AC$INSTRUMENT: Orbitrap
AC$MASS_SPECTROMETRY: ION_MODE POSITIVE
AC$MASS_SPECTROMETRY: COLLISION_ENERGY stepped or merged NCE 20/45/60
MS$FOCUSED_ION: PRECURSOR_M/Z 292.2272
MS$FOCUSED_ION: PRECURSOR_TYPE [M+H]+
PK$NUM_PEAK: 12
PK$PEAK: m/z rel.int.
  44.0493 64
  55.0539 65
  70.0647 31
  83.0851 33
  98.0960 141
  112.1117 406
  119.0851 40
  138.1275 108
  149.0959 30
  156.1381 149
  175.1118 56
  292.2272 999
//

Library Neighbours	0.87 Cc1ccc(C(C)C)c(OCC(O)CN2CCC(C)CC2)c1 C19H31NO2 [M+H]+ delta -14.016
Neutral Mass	291.2198
Candidate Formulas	C18H29NO2 (+0.3 ppm), C11H29N7S (-2.0 ppm), C13H30ClN5 (+3.3 ppm), C15H30FNO3 (-3.6 ppm)
Formula	C18H29NO2
Precursor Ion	C18H30NO2+
Fragments	175.1118 C12H15O+, 156.1381 C9H18NO+, 138.1275 C9H16N+, 119.0851 C9H11+, 112.1117 C7H14N+, 98.0960 C6H12N+, 55.0539 C4H7+, 44.0493 C2H6N+
Smiles	Cc1cc(C)c(C)c(OCC(O)CN2CCCCC2C)c1
